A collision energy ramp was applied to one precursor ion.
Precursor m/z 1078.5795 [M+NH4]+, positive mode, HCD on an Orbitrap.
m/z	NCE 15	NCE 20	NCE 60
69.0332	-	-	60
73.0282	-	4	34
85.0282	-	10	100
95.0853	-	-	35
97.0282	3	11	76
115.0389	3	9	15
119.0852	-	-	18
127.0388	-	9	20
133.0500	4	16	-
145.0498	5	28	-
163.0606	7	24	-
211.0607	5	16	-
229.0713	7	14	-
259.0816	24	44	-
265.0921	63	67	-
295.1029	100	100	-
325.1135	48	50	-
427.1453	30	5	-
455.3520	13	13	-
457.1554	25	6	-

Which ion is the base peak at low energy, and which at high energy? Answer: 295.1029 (C11H19O9+) and 85.0282 (C4H5O2+), respectively.
{"fragments": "455.3520 C30H47O3+, 325.1135 C12H21O10+, 295.1029 C11H19O9+, 265.0921 C10H17O8+, 259.0816 C11H15O7+, 229.0713 C10H13O6+, 163.0606 C6H11O5+, 145.0498 C6H9O4+", "formula": "C52H84O22", "np_class": "Terpenoids > Triterpenoids > Oleanane triterpenoids", "smiles": "CC1(C)CCC2(C(=O)O)C(O)CC3(C)C(=CCC4C5(C)CCC(OC6OC(COC7OCC(O)C(O)C7OC7OCC(O)C(O)C7O)C(O)C(O)C6OC6OC(CO)C(O)C(O)C6O)C(C)(C)C5CCC43C)C2C1"}
